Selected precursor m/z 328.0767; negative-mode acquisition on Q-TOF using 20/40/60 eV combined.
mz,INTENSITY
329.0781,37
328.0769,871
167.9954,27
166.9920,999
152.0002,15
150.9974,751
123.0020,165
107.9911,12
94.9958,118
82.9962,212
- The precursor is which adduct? [M-H]-
- Monoisotopic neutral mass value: 329.0834
- Formula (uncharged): C16H15N3O3S
- SMILES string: CC(C)Oc1ccc(-c2nonc2NC(=O)c2cccs2)cc1
- Proposed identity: N-{4-[4-(propan-2-yloxy)phenyl]-1,2,5-oxadiazol-3-yl}thiophene-2-carboxamide
